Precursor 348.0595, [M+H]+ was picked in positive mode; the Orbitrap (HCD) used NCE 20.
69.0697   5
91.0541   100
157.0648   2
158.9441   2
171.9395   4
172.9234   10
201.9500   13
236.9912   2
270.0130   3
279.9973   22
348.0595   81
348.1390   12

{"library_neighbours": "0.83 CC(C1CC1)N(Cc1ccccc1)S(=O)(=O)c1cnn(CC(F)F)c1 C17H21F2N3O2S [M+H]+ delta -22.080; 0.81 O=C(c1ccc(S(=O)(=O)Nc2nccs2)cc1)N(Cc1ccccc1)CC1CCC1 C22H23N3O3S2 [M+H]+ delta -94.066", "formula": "C17H18BrNO2", "precursor_ion": "C17H19BrNO2+", "smiles": "O=C(c1ccc(Br)o1)N(Cc1ccccc1)CC1CCC1", "name": "N-benzyl-5-bromo-N-(cyclobutylmethyl)-2-furamide"}
